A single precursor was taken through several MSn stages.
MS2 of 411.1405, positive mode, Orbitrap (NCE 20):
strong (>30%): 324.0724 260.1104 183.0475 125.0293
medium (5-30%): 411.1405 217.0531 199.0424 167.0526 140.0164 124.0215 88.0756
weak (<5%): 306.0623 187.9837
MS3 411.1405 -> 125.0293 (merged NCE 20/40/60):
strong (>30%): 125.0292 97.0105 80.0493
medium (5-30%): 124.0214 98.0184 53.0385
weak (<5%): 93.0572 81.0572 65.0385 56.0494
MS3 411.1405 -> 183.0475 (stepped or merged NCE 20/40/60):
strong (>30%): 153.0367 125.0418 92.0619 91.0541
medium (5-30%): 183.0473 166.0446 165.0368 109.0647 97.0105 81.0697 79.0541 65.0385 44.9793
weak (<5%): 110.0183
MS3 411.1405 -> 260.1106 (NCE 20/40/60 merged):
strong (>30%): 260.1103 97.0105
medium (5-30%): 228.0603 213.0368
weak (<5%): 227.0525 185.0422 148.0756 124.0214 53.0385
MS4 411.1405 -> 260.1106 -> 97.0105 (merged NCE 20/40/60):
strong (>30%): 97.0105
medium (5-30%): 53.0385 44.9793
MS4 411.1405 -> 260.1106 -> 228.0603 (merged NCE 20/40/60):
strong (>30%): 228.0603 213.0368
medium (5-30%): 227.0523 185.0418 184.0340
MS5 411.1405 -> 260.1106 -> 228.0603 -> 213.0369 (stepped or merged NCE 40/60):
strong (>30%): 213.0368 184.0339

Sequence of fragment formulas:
C19H27N2O4S2+ -(C13H20NO4S)-> C6H7NS+
C19H27N2O4S2+ -(C10H16N2O2S)-> C9H11O2S+
ADDUCT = [M+H]+
FORMULA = C19H26N2O4S2
SMILES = O(C)c1cc(C)c(C)cc1S(=O)(=O)NCC(c1cccs1)N1CCOCC1
